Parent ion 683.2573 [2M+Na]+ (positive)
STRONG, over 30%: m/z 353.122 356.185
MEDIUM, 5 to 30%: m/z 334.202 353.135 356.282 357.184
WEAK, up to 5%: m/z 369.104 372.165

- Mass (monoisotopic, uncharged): 330.1328
- What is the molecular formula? C16H18N4O4
- Report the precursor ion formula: C32H36N8NaO8+
- Label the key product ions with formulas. 353.122 C16H18N4NaO4+
- Total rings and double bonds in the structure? 10
- Instrument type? Bruker timsTOF Pro 2
- Which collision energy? 20 eV
- CCS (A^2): 262.4
